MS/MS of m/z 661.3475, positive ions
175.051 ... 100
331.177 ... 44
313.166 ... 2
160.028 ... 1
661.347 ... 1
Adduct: [2M+H]+
Neutral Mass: 330.1692
Formula: C17H22N4O3
Groups: amide, lactam, methoxy, pyridine, pyrazole
Name: 4-methoxy-N-[(5-oxopyrrolidin-2-yl)methyl]-N-(propan-2-yl)pyrazolo[1,5-a]pyridine-3-carboxamide
Smiles: c1(OC)cccn2ncc(C(=O)N(CC3CCC(=O)N3)C(C)C)c12
Instrument: Bruker timsTOF Pro 2
Collision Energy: 20/40/60 eV combined
Ccs: 238.7
